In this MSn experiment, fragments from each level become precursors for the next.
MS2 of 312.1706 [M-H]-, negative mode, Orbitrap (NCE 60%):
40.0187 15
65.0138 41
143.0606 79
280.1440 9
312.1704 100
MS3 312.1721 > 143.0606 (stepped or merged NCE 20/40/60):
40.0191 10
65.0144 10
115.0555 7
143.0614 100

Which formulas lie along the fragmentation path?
C18H22N3O2- -(C9H15NO2)-> C9H7N2-
FORMULA	C18H23N3O2
SMILES	COCCC1CCN(C(=O)c2cc(-c3ccccc3)n[nH]2)CC1
NAME	4-(2-METHOXYETHYL)-1-(3-PHENYL-1H-PYRAZOLE-5-CARBONYL)PIPERIDINE
